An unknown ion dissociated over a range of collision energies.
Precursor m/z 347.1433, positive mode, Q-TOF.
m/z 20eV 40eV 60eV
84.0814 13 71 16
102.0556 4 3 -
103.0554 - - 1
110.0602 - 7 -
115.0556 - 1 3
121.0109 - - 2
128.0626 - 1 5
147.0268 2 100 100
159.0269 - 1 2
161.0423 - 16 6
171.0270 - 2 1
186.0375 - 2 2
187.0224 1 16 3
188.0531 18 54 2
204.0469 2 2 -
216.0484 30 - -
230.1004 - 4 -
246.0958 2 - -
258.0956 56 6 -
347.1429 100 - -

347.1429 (C18H23N2O3S+) dominates at low energy and 147.0268 (C9H7S+) at high energy.
Q: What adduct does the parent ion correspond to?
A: [M+H]+
Q: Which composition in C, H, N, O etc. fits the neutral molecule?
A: C18H22N2O3S
Q: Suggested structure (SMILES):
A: CN(CC(=O)O)C1CCN(C(=O)Cc2csc3ccccc23)CC1
